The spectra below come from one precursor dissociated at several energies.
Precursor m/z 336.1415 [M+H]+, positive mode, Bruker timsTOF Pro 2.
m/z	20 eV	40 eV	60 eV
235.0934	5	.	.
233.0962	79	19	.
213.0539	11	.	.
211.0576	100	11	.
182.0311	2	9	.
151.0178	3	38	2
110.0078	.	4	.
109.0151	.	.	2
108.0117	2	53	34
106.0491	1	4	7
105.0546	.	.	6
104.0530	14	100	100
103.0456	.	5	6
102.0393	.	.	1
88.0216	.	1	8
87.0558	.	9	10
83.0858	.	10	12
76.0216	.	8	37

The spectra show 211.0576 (C6H15N2O2S2+) as the strongest signal at low energy, with 104.0530 (C4H10NS+) taking its place at high energy.
State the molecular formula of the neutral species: C13H25N3O3S2
So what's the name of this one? 1-cyclohexyl-3-[2-(thiomorpholine-4-sulfonyl)ethyl]urea
Write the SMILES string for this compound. C1CCC(NC(=O)NCCS(=O)(=O)N2CCSCC2)CC1
